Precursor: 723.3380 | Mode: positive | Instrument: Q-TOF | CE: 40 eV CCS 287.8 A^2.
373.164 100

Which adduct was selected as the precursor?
[2M+Na]+
What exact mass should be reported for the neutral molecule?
350.1743
Composition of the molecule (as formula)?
C20H22N4O2
